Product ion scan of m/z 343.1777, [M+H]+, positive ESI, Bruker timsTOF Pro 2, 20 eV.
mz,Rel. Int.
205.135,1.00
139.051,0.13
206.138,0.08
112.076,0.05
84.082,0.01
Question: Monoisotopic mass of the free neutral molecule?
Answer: 342.1692
Question: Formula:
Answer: C18H22N4O3
Question: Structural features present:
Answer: amide, urea, benzene ring, piperidine
Question: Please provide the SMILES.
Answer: Cc1nc(NC(=O)N2CCCC(C(=O)Nc3ccccc3)C2)oc1C
